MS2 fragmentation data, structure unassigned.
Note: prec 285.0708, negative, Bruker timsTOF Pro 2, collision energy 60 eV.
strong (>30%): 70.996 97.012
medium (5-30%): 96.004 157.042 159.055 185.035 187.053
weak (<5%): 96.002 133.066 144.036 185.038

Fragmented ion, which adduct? [M-H]-
Chemical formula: C15H14N2O2S
Candidate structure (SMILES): Cc1ccsc1C(=O)Nc1ccc2c(c1)CCC(=O)N2
